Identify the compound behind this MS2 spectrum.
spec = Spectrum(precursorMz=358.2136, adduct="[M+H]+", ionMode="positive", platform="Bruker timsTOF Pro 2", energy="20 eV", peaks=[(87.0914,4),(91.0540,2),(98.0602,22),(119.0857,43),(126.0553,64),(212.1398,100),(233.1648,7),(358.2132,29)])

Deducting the [M+H]+ adduct from the precursor gives 358.2136 - 1.0073 = 357.2063 Da.
41 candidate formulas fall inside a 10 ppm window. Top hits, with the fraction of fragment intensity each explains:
C17H28FN3O4 -0.2 ppm, 99%
C20H27N3O3 +3.0 ppm, 99%
C14H28N7O2P +5.9 ppm, 99%
C17H31N3O3S -6.4 ppm, 99%
C13H24FN9O2 +7.3 ppm, 99%
Parsimony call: C20H27N3O3 (+3.0 ppm, RDBE 9) beats C17H28FN3O4, which covers the fragments equally but needs more heteroatom kinds.
Fragment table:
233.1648 C14H21N2O+, loss of C6H7NO2
212.1398 C10H18N3O2+, loss of C10H10O
126.0553 C6H8NO2+, loss of C14H20N2O
119.0857 C9H11+, loss of C11H17N3O3
98.0602 C5H8NO+, loss of C15H20N2O2
87.0914 C4H11N2+, loss of C16H17NO3
The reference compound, CC(C)(C(=O)N1CCN(C(=O)CN2CCCC2=O)CC1)c1ccccc1, has the formula C20H27N3O3.
